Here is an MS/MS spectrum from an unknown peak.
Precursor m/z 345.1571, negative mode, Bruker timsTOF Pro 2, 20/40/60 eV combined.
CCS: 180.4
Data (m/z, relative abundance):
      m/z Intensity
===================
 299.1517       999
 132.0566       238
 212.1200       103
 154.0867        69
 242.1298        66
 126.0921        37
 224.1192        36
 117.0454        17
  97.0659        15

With [M+HCOO]- as the ion type, we get M = 345.1571 - 44.9982 = 300.1589.
27 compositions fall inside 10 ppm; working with C16H20N4O2 (+0.9 ppm; RDBE 9).
Reading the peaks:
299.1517 C16H19N4O2-, loss of formic acid from the adduct (CH2O2)
242.1298 C14H16N3O-, loss of C3H5NO3
224.1192 C14H14N3-, loss of C3H7NO4
212.1200 C13H14N3-, loss of C4H7NO4
154.0867 C8H12NO2-, loss of C9H9N3O2
132.0566 C7H6N3-, loss of C10H15NO4
126.0921 C7H12NO-, loss of C10H9N3O3
Structural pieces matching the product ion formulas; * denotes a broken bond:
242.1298 *C12CCOCC1CN(c1cc(C)ncc1C#N)C2
132.0566 *N(*)c1cc(C)ncc1C#N
126.0921 *N1CC2COCCC2(*)C1
Solution: 2-(5-cyano-2-methylpyridin-4-yl)-N-methyl-octahydropyrano[3,4-c]pyrrole-7a-carboxamide (C16H20N4O2), SMILES CNC(=O)C12CCOCC1CN(c1cc(C)ncc1C#N)C2.
